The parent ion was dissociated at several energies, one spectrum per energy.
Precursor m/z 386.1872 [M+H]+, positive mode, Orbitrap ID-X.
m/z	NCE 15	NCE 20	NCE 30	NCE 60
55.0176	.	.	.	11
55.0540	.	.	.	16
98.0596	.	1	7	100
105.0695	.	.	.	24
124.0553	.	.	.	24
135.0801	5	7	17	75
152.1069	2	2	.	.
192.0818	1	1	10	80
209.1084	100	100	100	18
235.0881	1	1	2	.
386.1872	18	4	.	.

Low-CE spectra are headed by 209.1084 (C11H14FN2O+); high-CE spectra are headed by 98.0596 (C5H8NO+).
Assign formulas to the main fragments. 209.1084 C11H14FN2O+, 192.0818 C11H11FNO+, 135.0801 C9H11O+, 124.0553 C7H7FN+, 105.0695 C8H9+, 98.0596 C5H8NO+, 55.0540 C4H7+, 55.0176 C3H3O+. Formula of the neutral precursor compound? C21H24FN3O3. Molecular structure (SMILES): COc1ccc(CCNC(=O)NCC2CC(=O)N(c3ccc(F)cc3)C2)cc1.
